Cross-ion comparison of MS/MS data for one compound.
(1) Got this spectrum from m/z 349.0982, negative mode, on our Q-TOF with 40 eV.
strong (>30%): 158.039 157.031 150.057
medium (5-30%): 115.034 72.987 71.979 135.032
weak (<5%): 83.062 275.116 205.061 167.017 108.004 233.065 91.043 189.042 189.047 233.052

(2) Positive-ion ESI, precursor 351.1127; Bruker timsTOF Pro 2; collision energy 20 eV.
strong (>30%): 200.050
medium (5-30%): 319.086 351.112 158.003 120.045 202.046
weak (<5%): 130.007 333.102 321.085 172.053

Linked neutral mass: 350.1055 from 349.0982 as [M-H]-, 350.1054 from 351.1127 as [M+H]+
Question: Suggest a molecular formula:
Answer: C15H18N4O4S
Question: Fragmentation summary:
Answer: from the [M+H]+ precursor, 319.086 C14H15N4O3S+; 158.003 C4H4N3O2S+; 120.045 C7H6NO+
Question: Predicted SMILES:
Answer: CCCn1c(O)nnc1SCC(=O)Nc1ccc(C(=O)OC)cc1
